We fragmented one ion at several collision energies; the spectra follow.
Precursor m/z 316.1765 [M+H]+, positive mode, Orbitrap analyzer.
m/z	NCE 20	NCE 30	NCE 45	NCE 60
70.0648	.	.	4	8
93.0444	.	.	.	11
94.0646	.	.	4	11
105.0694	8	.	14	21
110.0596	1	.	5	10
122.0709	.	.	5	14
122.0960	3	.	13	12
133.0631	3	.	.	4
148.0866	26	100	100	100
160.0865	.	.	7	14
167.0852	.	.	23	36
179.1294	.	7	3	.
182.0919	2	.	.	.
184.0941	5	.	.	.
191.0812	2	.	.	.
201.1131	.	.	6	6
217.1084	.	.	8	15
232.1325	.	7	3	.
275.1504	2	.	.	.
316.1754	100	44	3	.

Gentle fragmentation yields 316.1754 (C16H22N5O2+) as the main ion, while stronger fragmentation makes 148.0866 (C8H10N3+) the main ion.
fragments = 217.1084 C11H13N4O+; 160.0865 C9H10N3+; 148.0866 C8H10N3+; 122.0709 C6H8N3+; 94.0646 C6H8N+; 93.0444 C5H5N2+
formula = C16H21N5O2
smiles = Cc1ccc(N2CC(N(C)C(=O)Cc3c(C)noc3C)C2)nn1
